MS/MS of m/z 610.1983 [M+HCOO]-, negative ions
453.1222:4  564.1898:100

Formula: C31H28ClN7O2
Fragments: 564.1898 C31H27ClN7O2-; 453.1222 C25H18ClN6O-
Smiles: CN(C)CC=CC(=O)Nc1ccc(C(=O)Nc2cccc(Nc3ncc(Cl)c(-c4c[nH]c5ccccc45)n3)c2)cc1
Name: THZ1
Instrument: Orbitrap ID-X
Collision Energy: NCE 20
